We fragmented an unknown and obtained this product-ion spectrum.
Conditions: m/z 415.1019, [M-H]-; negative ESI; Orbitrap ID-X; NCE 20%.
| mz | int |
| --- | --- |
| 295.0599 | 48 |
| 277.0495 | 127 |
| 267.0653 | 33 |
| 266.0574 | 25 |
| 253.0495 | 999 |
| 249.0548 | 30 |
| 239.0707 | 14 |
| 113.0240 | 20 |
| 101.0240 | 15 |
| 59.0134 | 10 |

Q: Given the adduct [M-H]-, what is the neutral mass? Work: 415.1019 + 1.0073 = 416.1092 Da.
There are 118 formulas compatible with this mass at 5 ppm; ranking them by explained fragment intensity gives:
C14H17FN6O8 0.0 ppm, 100%
C20H23F3O2S2 0.0 ppm, 100%
C14H22F6O5S -0.1 ppm, 100%
C22H21FO5S -0.5 ppm, 100%
C21H20O9 -3.7 ppm, 100%
Rather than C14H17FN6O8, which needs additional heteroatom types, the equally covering C21H20O9 is selected (-3.7 ppm, RDBE 12).
So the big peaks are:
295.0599 C17H11O5-, loss of C4H8O4
277.0495 C17H9O4-, loss of C4H10O5
267.0653 C16H11O4-, loss of C5H8O5
253.0495 C15H9O4-, loss of an anhydrohexose (C6H10O5)
249.0548 C16H9O3-, loss of C5H10O6
Cleaved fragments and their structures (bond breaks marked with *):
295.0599 *C(O)C(*)Oc1cc(C)cc2c1C(=O)c1c(O)cccc1C2=O
267.0653 *C(*)Oc1cc(C)cc2c1C(=O)c1c(O)cccc1C2=O
253.0495 *Oc1cc(C)cc2c1C(=O)c1c(O)cccc1C2=O
The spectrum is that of Chrysophanein, C21H20O9, SMILES C1(=O)c2cccc(O)c2C(=O)c2c(OC3OC(CO)C(O)C(O)C3O)cc(C)cc21.
Biosynthetic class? Polyketides; Polycyclic aromatic polyketides
